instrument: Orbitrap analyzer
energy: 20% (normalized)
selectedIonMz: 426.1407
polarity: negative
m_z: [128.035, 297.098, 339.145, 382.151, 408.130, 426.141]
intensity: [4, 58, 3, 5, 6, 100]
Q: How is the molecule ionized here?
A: [M-H]-
Q: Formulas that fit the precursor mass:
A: C20H21N5O6 (-2.8 ppm), C12H23ClFN9O5 (-3.5 ppm), C16H31ClN3O4PS (+4.3 ppm); 88 CHNOPSFCl formulas within 5 ppm
Q: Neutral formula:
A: C20H21N5O6
Q: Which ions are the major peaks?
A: 408.130 C20H18N5O5-; 382.151 C19H20N5O4-; 128.035 C5H6NO3-
Q: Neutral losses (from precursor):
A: H2O (water) to 408.130, CO2 (carbon dioxide) to 382.151
Q: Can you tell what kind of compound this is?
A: Carboxylic acids and derivatives / Amino acids, peptides, and analogues
Q: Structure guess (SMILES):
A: Nc1nc(=O)c2c(CCc3ccc(C(=O)NC(CCC(=O)O)C(=O)O)cc3)c[nH]c2[nH]1
